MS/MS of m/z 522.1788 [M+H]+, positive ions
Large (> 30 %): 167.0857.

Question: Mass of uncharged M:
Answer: 521.1717
Question: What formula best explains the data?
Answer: C28H28ClN3O5
Question: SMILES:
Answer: O=C(COCC(=O)N1CCN(C(c2ccccc2)c2ccccc2)CC1)Nc1ccc(Cl)cc1C(=O)O
Question: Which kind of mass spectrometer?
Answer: Orbitrap ID-X
Question: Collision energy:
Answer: NCE 20
